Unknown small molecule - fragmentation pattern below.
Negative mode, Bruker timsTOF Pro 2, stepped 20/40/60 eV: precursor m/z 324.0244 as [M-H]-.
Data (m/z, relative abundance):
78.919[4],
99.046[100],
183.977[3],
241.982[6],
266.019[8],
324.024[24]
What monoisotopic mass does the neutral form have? 325.0314. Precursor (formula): C14H15BrNO3-. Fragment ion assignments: 266.019 C12H13BrNO-, 241.982 C9H9BrNO2-, 99.046 C5H7O2-. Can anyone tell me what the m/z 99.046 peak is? C5H7O2-. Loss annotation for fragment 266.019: C2H2O2. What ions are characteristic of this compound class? 78.919 = bromide. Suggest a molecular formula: C14H16BrNO3. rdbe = 7. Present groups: ester; amide; benzene ring; aryl bromide. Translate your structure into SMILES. Cc1cc(NC(=O)COC(=O)C2CC2C)ccc1Br. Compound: [(4-bromo-3-methylphenyl)carbamoyl]methyl 2-methylcyclopropane-1-carboxylate.
